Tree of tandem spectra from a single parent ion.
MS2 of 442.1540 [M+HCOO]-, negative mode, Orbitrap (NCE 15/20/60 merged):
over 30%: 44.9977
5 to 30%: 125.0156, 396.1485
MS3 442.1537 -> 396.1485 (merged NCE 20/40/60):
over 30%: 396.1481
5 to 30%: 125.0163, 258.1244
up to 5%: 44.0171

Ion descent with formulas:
C23H25ClN3O4- -(CH2O2)-> C22H23ClN3O2-
1. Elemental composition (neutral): C22H24ClN3O2
2. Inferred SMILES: CN1C(=O)C2CCCCN2c2ccc(C(=O)NCCc3ccc(Cl)cc3)cc21
3. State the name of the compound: N-[2-(4-CHLOROPHENYL)ETHYL]-5-METHYL-6-OXO-5H,6H,6AH,7H,8H,9H,10H-PYRIDO[1,2-A]QUINOXALINE-3-CARBOXAMIDE
